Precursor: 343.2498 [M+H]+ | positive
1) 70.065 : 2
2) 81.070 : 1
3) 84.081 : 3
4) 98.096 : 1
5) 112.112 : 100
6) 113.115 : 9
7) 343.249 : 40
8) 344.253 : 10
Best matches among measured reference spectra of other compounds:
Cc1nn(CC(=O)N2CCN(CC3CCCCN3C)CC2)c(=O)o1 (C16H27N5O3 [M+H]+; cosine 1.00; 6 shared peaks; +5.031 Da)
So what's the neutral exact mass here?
342.2420
Deduce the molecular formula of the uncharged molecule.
C20H30N4O
Exercise: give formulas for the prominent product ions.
112.112 C7H14N+
Indicative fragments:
84.081 = tetrahydropyridinium (piperidine type)
Compound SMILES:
CN1CCCCC1CN1CCN(CCOc2cccc(C#N)c2)CC1
Instrument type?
Bruker timsTOF Pro 2
CE:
stepped 20/40/60 eV
Collision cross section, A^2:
179.7
